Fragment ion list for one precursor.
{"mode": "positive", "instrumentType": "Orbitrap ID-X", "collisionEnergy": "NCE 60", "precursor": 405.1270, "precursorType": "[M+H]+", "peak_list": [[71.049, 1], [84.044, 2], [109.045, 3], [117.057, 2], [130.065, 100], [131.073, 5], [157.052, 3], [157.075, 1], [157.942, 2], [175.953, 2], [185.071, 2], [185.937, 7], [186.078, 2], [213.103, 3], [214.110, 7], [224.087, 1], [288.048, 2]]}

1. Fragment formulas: 131.073 C9H9N+, 130.065 C9H8N+, 109.045 C7H6F+
2. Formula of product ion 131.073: C9H9N+
3. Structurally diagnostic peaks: 109.045 = fluorobenzyl
4. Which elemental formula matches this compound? C20H21FN2O4S
5. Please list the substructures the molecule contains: amide; methoxy; benzene ring; indole; aryl fluoride
6. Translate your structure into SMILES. COCCCNC(=O)Cn1cc(S(=O)(=O)c2ccc(F)cc2)c2ccccc21
